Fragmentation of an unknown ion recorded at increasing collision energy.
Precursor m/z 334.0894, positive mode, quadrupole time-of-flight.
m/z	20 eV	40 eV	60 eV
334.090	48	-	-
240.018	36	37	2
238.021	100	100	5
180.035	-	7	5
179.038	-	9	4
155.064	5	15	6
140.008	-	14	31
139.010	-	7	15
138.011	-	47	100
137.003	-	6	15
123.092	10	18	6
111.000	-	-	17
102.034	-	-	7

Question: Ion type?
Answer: [M+H]+
Question: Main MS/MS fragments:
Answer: 238.021 C10H9ClN3S+; 155.064 C7H11N2S+; 123.092 C7H11N2+; 111.000 C6H4Cl+
Question: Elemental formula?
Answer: C15H16ClN5S
Question: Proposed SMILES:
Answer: Cc1cc(C)n(CCSc2nnc(-c3ccc(Cl)cc3)[nH]2)n1
Question: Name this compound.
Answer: 3-(4-chlorophenyl)-5-{[2-(3,5-dimethyl-1H-pyrazol-1-yl)ethyl]sulfanyl}-4H-1,2,4-triazole
